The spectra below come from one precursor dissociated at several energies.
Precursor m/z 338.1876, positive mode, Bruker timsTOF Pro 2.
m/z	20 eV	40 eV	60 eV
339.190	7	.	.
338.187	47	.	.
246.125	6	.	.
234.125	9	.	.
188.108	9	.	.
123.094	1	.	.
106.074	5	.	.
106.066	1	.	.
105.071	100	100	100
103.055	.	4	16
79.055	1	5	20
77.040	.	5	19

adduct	[M+H]+
fragments	105.071 C8H9+; 103.055 C8H7+; 79.055 C6H7+; 77.040 C6H5+
formula	C20H23N3O2
smiles	c1cc(CN2C(=O)CCC2C(=O)NC(C)c2ccccn2)ccc1C
